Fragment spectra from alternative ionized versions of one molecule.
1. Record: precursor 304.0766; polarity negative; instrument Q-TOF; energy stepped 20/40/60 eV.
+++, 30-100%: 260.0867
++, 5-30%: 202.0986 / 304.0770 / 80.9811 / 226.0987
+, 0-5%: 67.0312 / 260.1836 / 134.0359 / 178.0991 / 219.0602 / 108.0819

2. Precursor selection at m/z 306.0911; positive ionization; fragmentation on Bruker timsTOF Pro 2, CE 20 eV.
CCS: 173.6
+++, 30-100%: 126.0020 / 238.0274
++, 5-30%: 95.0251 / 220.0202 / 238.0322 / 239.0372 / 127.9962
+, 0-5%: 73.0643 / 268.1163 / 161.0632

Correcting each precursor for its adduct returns 305.0839 from 304.0766 as [M-H]-; 305.0838 from 306.0911 as [M+H]+.
formula: C14H15N3O3S
fragments: from the [M+H]+ precursor, 238.0274 C9H8N3O3S+, 126.0020 C5H4NOS+, 95.0251 C4H3N2O+
smiles: O=C(O)c1csc(NC(=O)c2ccnn2C2CCCC2)c1
